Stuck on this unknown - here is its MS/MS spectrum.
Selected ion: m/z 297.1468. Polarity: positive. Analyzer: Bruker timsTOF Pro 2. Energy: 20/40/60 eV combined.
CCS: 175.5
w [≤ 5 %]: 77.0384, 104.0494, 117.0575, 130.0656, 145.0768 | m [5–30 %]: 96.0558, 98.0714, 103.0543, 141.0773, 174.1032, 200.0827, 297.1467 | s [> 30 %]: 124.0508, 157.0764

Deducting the [M+H]+ adduct from the precursor gives 297.1468 - 1.0073 = 296.1395 Da.
Against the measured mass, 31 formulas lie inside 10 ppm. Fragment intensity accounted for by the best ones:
C12H17FN6O2 -0.6 ppm, 97%
C13H21N4O2P -2.3 ppm, 97%
C15H16N6O +3.3 ppm, 100%
C12H20N6OS -8.1 ppm, 97%
The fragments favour C15H16N6O (+3.3 ppm; RDBE 11).
Given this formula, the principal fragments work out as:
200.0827 C11H10N3O+, loss of C4H7N3
174.1032 C10H12N3+, loss of C5H5N3O
157.0764 C10H9N2+, loss of C5H8N4O
141.0773 C5H9N4O+, loss of C10H8N2
124.0508 C5H6N3O+, loss of C10H11N3
98.0714 C4H8N3+, loss of C11H9N3O
96.0558 C4H6N3+, loss of C11H11N3O
Q: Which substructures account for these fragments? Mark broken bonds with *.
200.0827 *C(=O)NCc1ncc(-c2ccccc2)[nH]1
174.1032 *NCc1ncc(-c2ccccc2)[nH]1
157.0764 *Cc1ncc(-c2ccccc2)[nH]1
141.0773 *NC(=O)Nc1ccn(C)n1
Conclusion: 3-(1-methyl-1H-pyrazol-3-yl)-1-[(5-phenyl-1H-imidazol-2-yl)methyl]urea, C15H16N6O, N(C(=O)NCc1ncc(-c2ccccc2)[nH]1)c1ccn(C)n1.
